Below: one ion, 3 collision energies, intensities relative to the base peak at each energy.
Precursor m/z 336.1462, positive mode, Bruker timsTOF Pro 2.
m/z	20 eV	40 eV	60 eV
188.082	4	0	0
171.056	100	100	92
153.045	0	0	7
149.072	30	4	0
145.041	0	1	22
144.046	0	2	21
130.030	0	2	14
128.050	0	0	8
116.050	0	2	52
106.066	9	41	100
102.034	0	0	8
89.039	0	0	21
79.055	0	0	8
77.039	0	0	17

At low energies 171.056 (C10H7N2O+) dominates the spectrum; 106.066 (C7H8N+) does so at high energies.
By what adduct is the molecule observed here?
[M+H]+
Which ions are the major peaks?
171.056 C10H7N2O+, 149.072 C8H9N2O+, 145.041 C8H5N2O+, 130.030 C8H4NO+, 116.050 C8H6N+, 106.066 C7H8N+, 89.039 C7H5+, 77.039 C6H5+
Give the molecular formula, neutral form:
C18H17N5O2
Candidate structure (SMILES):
NC(=O)Nc1ccc(CNC(=O)c2ccccc2-n2cccn2)cc1
